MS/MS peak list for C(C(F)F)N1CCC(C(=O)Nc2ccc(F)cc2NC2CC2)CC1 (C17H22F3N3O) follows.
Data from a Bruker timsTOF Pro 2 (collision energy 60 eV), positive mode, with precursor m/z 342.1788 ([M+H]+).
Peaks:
Large (above 30% of base peak) at m/z 120.062	92.031	158.078	93.058	148.092	107.074	138.071	94.046	118.065.
Medium (5-30%) at m/z 91.054	163.068	176.087	148.089	117.056	111.067	77.036.
